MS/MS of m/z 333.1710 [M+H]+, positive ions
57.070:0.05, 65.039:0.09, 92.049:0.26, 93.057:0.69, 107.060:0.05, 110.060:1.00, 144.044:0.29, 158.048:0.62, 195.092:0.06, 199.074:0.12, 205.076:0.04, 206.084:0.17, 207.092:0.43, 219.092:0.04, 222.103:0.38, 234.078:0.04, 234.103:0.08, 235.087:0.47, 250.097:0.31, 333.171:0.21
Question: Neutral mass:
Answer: 332.1637
Question: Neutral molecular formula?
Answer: C20H20N4O
Question: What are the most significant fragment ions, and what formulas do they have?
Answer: 235.087 C15H11N2O+, 222.103 C14H12N3+, 207.092 C14H11N2+, 206.084 C14H10N2+, 199.074 C11H9N3O+, 110.060 C6H8NO+, 93.057 C6H7N+, 92.049 C6H6N+
Question: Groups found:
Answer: benzene ring; pyridine; indole
Question: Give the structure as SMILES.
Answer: CCCCc1nnc(-c2cc3ccccc3n2Cc2ccccn2)o1
Question: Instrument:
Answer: Orbitrap ID-X
Question: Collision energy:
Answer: NCE 45
